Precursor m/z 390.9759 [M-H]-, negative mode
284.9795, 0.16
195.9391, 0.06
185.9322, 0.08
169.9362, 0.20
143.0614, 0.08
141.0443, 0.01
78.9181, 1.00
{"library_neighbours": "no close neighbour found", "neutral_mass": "391.9830", "formula": "C16H13BrN2O3S", "fragments": "169.9362 C6H3BrO-, 143.0614 C9H7N2-, 78.9181 Br-", "smiles": "COc1cc(S(=O)(=O)Nc2cnc3ccccc3c2)ccc1Br", "instrument": "Bruker timsTOF Pro 2", "collision_energy": "60 eV", "ccs": "180.7"}
